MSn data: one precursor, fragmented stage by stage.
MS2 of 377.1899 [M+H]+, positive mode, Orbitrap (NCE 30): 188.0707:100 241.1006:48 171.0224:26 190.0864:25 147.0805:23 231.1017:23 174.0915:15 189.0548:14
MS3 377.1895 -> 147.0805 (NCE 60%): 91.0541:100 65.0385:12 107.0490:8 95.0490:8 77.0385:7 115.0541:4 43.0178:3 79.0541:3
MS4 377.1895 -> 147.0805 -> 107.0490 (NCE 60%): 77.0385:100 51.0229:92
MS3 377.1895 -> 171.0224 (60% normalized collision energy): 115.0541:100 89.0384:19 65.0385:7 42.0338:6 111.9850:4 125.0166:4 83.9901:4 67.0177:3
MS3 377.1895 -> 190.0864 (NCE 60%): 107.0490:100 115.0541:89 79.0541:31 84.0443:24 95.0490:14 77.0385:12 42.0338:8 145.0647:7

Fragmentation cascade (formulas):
C20H29N2O3S+ -(C10H18N2O2S)-> C10H11O+ -(C3H4)-> C7H7O+
C20H29N2O3S+ -(C14H22O)-> C6H7N2O2S+
Which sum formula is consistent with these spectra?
C20H28N2O3S
Which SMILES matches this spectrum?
C(CCCC)OC(=O)C1=C(C)NC(=S)NC1c1ccccc1OCCC
